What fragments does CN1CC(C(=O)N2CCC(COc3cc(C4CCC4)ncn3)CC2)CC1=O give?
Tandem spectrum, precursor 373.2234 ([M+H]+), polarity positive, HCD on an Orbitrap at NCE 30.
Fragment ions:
98.096(94)
151.087(9)
223.144(100)
